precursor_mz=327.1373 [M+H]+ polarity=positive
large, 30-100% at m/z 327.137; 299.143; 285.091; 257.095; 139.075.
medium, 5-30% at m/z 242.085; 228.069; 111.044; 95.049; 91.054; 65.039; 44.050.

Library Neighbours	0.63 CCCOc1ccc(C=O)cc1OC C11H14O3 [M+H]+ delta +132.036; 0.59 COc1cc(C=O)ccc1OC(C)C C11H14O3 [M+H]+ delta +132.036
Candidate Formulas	C15H22N2O4S (0.0 ppm), C15H19F5O2 (-1.5 ppm), C10H23ClN6O2S (+2.6 ppm), C15H20ClFN4O (-2.9 ppm), C17H23ClO4 (+4.7 ppm); 26 CHNOPSFCl formulas within 5 ppm
Formula	C15H22N2O4S
Fragments	299.143 C14H23N2O3S+; 285.091 C12H17N2O4S+; 257.095 C11H17N2O3S+; 242.085 C11H16NO3S+; 228.069 C10H14NO3S+; 95.049 C6H7O+; 91.054 C7H7+; 65.039 C5H5+
Smiles	CCOc1cccc(S(=O)(=O)N2CCN(C(C)C)C(=O)C2)c1
Instrument	Orbitrap ID-X, MSn scans merged into one pseudo-MS2
Collision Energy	merged NCE 20/30/40/60
